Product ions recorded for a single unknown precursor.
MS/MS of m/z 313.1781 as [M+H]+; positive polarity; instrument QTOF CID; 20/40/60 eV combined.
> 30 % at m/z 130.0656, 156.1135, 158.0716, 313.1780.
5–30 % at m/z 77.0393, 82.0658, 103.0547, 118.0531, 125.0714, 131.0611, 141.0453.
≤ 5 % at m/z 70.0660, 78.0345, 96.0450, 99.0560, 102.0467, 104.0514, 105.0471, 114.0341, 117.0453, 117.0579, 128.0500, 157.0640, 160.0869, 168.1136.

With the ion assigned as [M+H]+, the free molecule has mass 313.1781 - 1.0073 = 312.1708.
Got 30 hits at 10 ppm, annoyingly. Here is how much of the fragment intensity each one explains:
C13H21FN6O2 -0.6 ppm, 61%
C14H25N4O2P -2.2 ppm, 62%
C16H20N6O +3.1 ppm, 94%
C13H24N6OS -7.7 ppm, 59%
Since C16H20N6O explains more fragment intensity than any rival, it was chosen (+3.1 ppm, RDBE 10).
Diagnostic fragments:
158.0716 C9H8N3+, loss of C7H13N3O
156.1135 C7H14N3O+, loss of C9H7N3
141.0453 C9H5N2+, loss of C7H16N4O
125.0714 C6H9N2O+, loss of C10H12N4
118.0531 C7H6N2+, loss of C9H15N4O
117.0453 C7H5N2+, loss of C9H16N4O
104.0514 C7H6N+, loss of C9H15N5O
82.0658 C5H8N+, loss of C11H13N5O
77.0393 C6H5+, loss of C10H16N6O
These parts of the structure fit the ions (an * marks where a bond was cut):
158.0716 *Cc1c[nH]nc1-c1cccnc1
156.1135 *N1CCC2C(C1)NC(=O)N2C
Thus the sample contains (3aR,7aS)-1-methyl-5-{[3-(pyridin-3-yl)-1H-pyrazol-4-yl]methyl}-octahydro-1H-imidazo[4,5-c]pyridin-2-one (C16H20N6O), drawn as CN1C(=O)NC2CN(Cc3c[nH]nc3-c3cccnc3)CCC21.
